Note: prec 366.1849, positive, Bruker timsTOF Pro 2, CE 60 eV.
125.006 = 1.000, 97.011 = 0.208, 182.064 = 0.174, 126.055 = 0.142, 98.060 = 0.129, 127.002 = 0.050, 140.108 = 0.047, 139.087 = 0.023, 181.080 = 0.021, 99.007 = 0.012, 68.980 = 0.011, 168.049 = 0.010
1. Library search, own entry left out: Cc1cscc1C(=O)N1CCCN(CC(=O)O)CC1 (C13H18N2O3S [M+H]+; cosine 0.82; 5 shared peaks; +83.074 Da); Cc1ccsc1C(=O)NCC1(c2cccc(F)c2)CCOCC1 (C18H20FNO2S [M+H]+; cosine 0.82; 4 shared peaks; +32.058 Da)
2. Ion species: [M+H]+
3. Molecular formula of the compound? C18H27N3O3S
4. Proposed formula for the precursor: C18H28N3O3S+
5. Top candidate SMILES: Cc1cscc1C(=O)N(C)CCN(C(=O)C1CC(=O)N(C)C1)C(C)C
